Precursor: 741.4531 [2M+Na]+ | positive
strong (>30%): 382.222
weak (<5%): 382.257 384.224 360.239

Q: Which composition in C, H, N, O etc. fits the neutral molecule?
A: C19H29N5O2
Q: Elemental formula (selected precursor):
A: C38H58N10NaO4+
Q: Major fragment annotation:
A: 382.222 C19H29N5NaO2+
Q: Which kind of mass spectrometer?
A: Bruker timsTOF Pro 2
Q: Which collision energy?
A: 20 eV
Q: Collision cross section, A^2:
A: 278.0
